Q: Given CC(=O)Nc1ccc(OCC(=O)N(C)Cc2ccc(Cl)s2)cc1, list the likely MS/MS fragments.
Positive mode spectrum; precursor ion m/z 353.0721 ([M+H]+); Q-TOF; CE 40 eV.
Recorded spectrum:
mz,I
164.071,53
130.973,999
122.061,145
94.066,52
CCS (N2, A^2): 186.5
